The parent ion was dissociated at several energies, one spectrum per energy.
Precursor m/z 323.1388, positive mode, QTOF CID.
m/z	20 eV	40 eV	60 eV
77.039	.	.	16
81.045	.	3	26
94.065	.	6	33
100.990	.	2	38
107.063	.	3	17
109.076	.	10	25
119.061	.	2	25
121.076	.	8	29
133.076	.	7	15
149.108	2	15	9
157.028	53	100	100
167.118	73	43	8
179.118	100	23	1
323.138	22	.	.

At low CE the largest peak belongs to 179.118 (C10H15N2O+); by high CE, 157.028 (C5H6ClN4+) is largest.
Q: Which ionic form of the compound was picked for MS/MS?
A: [M+H]+
Q: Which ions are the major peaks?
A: 179.118 C10H15N2O+, 167.118 C9H15N2O+, 157.028 C5H6ClN4+, 149.108 C9H13N2+, 133.076 C8H9N2+, 121.076 C7H9N2+, 109.076 C6H9N2+, 94.065 C6H8N+
Q: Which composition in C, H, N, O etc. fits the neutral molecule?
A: C14H19ClN6O
Q: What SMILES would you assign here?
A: c1(NCC2CCOC2c2cnn(CC)c2)ncnc(N)c1Cl
